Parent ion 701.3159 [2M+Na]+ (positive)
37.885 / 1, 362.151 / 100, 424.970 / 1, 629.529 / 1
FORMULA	C16H25N3O3S
INSTRUMENT	Bruker timsTOF Pro 2
COLLISION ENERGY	60 eV
CCS	260.6
